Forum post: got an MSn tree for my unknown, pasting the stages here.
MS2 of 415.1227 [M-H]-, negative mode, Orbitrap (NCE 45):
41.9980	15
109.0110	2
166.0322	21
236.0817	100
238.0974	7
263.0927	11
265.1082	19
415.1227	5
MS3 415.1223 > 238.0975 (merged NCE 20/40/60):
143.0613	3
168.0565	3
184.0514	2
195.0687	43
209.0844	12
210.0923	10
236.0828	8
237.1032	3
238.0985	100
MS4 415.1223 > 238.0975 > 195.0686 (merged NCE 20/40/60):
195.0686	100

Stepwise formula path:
C23H19N4O2S- -(C9H7NOS)-> C14H12N3O- -(CH3N2)-> C13H9NO-
1. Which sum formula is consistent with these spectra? C23H20N4O2S
2. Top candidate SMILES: O=C(CSc1ccccc1)N1CCc2nc3cc(-c4ccccc4)[nH]n3c(=O)c2C1
